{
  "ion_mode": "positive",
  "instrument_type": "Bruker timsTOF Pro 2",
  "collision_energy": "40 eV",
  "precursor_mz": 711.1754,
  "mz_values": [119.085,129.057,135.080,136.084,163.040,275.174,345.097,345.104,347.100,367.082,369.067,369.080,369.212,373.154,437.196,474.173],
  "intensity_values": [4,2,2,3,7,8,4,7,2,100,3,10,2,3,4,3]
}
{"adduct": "[2M+Na]+", "neutral_mass": "344.0928", "formula": "C18H17ClN2O3", "precursor_ion": "C36H34Cl2N4NaO6+", "smiles": "CN1CCN(C(=O)c2cccc3c2OCCO3)c2cc(Cl)ccc21"}
